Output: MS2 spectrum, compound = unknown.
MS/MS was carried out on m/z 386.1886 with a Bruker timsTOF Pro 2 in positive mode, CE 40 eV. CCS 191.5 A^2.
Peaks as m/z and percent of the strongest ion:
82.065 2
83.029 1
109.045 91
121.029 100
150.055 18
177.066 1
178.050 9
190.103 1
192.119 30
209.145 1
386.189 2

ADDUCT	[M+H]+
DIAGNOSTIC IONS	109.045 = fluorobenzyl
FORMULA	C21H24FN3O3
RDBE	11
SMILES	c1(C(=O)NC2CCN(Cc3ccc(F)cc3)CC2)ccccc1OCC(N)=O
